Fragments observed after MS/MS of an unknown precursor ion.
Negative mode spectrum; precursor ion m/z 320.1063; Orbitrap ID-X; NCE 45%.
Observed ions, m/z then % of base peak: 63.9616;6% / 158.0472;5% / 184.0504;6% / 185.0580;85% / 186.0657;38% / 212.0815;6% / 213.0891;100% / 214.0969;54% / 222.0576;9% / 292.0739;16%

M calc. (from [M-H]-): 320.1063 + 1.0073 = 321.1136 Da
Formula: C15H19N3O3S, -3.5 ppm, RDBE 8 (one of 26 candidates at 5 ppm).
Assigned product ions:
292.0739 C13H14N3O3S-, loss of ethylene (C2H4)
214.0969 C12H12N3O-, loss of C3H6O2S
213.0891 C12H11N3O-, loss of C3H7O2S
212.0815 C12H10N3O-, loss of C3H8O2S
186.0657 C10H8N3O-, loss of C5H10O2S
185.0580 C10H7N3O-, loss of C5H11O2S
184.0504 C10H6N3O-, loss of C5H12O2S
63.9616 O2S-, loss of C15H18N3O
Substructure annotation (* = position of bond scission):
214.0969 *Nc1cccc(-c2ccc(OCC)nn2)c1
213.0891 *Nc1cccc(-c2ccc(OCC)nn2)c1
212.0815 *Nc1cccc(-c2ccc(OCC)nn2)c1
186.0657 *Nc1cccc(-c2ccc(O*)nn2)c1
Our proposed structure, CCCS(=O)(=O)Nc1cccc(-c2ccc(OCC)nn2)c1, matches the formula C15H19N3O3S.
